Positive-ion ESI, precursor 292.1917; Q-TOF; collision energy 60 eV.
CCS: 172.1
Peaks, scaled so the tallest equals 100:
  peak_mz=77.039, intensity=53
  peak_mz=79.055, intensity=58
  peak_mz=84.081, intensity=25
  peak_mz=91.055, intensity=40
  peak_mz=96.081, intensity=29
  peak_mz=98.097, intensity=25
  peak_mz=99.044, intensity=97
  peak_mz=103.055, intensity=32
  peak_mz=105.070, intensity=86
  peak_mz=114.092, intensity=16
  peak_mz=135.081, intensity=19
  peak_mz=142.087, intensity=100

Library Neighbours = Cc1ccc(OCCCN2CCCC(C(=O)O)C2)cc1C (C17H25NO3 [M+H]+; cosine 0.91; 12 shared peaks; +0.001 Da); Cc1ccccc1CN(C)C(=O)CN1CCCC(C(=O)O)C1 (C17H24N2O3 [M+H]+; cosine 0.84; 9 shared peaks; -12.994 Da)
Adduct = [M+H]+
Formula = C17H25NO3
Smiles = Cc1cc(C)cc(OCCCN2CCCC(C(=O)O)C2)c1
